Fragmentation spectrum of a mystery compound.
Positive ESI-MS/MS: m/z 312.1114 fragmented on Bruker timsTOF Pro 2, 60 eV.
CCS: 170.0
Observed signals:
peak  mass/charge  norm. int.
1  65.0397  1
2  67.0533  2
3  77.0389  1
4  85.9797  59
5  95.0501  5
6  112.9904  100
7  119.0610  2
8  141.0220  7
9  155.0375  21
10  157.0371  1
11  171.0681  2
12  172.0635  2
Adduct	[M+H]+
Formula	C14H18ClN3O3
Smiles	CC(C)c1ncc(Cl)c(C(=O)NC(C)(C(=O)O)C2CC2)n1
